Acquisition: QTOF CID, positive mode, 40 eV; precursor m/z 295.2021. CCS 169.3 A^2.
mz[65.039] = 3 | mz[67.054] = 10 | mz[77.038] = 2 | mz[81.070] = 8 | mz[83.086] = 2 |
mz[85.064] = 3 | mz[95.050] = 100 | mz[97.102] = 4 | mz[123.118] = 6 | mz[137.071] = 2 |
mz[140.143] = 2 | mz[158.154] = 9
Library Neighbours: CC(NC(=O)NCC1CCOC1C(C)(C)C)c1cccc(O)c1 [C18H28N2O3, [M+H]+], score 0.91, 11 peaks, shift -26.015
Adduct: [M+H]+
Candidate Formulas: C16H26N2O3 (+1.6 ppm), C13H27FN2O4 (-2.3 ppm), C10H27N6O2P (+5.1 ppm), C16H29ClF2 (+7.6 ppm), C13H30N2O3S (-9.8 ppm); 14 CHNOPSFCl formulas within 10 ppm
Formula: C16H26N2O3
Smiles: CC(NC(=O)NCC1CCOC1C(C)(C)C)c1ccco1
